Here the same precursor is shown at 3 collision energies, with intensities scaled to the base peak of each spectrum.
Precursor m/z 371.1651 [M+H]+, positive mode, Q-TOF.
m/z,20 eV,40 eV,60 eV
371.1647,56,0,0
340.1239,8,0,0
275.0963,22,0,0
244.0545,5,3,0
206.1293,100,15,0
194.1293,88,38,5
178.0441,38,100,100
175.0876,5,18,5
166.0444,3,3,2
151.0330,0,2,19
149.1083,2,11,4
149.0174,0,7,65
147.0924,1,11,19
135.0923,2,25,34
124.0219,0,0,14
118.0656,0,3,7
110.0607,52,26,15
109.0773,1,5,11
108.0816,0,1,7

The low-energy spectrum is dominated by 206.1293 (C11H16N3O+), the high-energy spectrum by 178.0441 (C8H8N3S+).
Key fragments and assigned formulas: 275.0963 C13H15N4OS+, 206.1293 C11H16N3O+, 194.1293 C10H16N3O+, 178.0441 C8H8N3S+, 175.0876 C10H11N2O+, 151.0330 C7H7N2S+, 149.1083 C9H13N2+, 149.0174 C7H5N2S+. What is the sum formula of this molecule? C18H22N6OS. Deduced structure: Cn1ncc(C2C(CNc3ncnc4sc(C)cc34)CC(=O)N2C)c1C.
